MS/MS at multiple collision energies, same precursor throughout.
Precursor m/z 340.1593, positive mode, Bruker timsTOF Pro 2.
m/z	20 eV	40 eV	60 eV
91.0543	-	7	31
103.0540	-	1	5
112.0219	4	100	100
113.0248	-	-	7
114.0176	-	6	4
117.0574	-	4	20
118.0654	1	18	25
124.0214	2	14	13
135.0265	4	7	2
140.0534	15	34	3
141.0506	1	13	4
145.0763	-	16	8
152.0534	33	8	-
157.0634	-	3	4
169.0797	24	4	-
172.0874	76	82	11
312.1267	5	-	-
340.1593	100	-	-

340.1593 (C18H22N5S+) is most intense at low collision energy but is overtaken by 112.0219 (C5H6NS+) at high collision energy.
ADDUCT	[M+H]+
FORMULA	C18H21N5S
SMILES	c1cc(-n2cncn2)ccc1C(C)NCc1cnc(C2CCC2)s1
